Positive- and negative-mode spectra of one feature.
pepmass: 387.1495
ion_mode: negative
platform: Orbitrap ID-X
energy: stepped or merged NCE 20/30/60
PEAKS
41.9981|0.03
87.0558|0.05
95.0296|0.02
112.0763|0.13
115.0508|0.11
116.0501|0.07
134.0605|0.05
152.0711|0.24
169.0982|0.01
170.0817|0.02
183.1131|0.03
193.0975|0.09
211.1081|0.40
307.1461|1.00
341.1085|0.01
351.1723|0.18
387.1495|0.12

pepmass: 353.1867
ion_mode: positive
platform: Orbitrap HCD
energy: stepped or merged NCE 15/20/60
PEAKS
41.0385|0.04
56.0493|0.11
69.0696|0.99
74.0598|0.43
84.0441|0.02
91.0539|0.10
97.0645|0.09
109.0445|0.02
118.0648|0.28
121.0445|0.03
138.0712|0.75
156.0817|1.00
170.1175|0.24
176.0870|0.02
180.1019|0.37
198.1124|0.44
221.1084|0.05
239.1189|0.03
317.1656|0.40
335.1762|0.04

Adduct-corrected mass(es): 352.1801 from 387.1495 as [M+Cl]-; 352.1794 from 353.1867 as [M+H]+.
- From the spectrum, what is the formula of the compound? C18H25FN2O4
- Peak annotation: from the [M+Cl]- precursor, 351.1723 C18H24FN2O4-, 307.1461 C16H20FN2O3-, 211.1081 C10H15N2O3-, 152.0711 C8H10NO2-, 112.0763 C6H10NO-
- Predicted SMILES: CC(O)C(NC(=O)C1CCCC1)C(=O)NCC(O)c1ccccc1F
